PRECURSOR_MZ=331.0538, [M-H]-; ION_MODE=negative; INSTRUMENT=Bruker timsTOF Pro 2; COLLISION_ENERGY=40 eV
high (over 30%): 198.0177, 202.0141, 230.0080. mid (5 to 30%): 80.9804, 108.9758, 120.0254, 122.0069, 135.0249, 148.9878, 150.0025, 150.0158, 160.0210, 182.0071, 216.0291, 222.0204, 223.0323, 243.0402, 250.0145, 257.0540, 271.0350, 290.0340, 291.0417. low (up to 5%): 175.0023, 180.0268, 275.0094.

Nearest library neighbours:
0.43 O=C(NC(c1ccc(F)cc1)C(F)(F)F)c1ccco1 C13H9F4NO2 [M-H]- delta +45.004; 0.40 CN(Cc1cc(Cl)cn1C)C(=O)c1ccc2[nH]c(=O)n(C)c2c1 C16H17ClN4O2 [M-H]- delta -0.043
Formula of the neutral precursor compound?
C14H12F4N2OS
2D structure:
Cc1nc(CC(=O)NC(c2ccc(F)cc2)C(F)(F)F)cs1
